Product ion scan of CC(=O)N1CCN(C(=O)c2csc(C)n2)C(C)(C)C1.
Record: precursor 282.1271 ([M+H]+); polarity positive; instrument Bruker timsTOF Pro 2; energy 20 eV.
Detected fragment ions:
<peaks>
114.0913[0.06] <C6H12NO+>
140.1072[0.12] <C8H14NO+>
169.0435[1.00] <C7H9N2OS+>
171.0400[0.05]
222.1064[0.10] <C11H16N3S+>
240.1171[0.39] <C11H18N3OS+>
264.1156[0.02] <C13H18N3OS+>
282.1273[0.46] <C13H20N3O2S+>
</peaks>
CCS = 161.9
